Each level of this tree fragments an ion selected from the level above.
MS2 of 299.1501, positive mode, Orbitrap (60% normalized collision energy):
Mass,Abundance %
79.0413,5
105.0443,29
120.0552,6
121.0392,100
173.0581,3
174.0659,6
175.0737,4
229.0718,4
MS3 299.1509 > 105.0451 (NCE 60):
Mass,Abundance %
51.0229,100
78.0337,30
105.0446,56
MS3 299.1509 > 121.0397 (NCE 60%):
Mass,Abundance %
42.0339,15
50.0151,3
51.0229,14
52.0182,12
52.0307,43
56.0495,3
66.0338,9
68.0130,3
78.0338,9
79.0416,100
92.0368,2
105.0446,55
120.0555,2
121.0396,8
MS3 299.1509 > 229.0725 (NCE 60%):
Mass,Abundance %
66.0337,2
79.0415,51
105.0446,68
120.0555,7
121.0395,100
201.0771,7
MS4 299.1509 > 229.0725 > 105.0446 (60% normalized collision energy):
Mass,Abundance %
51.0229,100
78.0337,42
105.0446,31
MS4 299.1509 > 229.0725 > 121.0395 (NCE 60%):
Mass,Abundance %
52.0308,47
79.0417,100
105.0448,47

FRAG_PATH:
C16H19N4O2+ -(C5H10)-> C11H9N4O2+
adduct: [M+H]+
formula: C16H18N4O2
smiles: O=C1NCCC1(c1nc(-c2ccncc2)no1)C1CCCC1
